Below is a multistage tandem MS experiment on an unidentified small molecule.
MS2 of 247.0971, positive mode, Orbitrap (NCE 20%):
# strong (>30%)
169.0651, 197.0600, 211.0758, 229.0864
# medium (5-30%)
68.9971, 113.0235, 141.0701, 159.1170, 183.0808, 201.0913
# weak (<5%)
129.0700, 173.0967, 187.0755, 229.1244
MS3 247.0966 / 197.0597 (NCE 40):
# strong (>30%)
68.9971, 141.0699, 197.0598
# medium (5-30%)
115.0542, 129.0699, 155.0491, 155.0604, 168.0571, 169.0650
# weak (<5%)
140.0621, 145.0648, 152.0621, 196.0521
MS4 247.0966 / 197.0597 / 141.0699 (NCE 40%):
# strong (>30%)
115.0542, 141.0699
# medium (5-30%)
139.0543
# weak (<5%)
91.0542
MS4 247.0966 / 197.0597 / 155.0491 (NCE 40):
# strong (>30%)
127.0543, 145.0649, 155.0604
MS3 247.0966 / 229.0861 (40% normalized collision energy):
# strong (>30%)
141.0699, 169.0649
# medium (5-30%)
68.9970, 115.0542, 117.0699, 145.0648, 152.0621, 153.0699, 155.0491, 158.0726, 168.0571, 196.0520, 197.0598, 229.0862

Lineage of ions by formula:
C14H15O4+, minus CH6O2 gives C13H9O2+, minus C2O2 gives C11H9+
C14H15O4+, minus CH6O2 gives C13H9O2+, minus C2H2O gives C11H7O+
C14H15O4+, minus H2O gives C14H13O3+
adduct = [M+H]+
formula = C14H14O4
smiles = COC1=CC(=O)OC(C=Cc2ccccc2)C1O
